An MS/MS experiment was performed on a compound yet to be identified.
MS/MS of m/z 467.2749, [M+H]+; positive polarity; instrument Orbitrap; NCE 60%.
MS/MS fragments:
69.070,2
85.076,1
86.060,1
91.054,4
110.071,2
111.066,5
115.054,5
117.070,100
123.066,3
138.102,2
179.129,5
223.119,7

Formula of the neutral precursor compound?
C25H34N6O3
Functional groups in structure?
amide; tertiary amine; aniline nitrogen; carbamate; benzene ring; piperazine; pyrimidine
Propose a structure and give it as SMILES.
CC(=O)N1CCN(Cc2ccc(C(C)Nc3nccc(N4C(=O)OCC4C(C)C)n3)cc2)CC1
Compound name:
Mutant IDH1 inhibitor
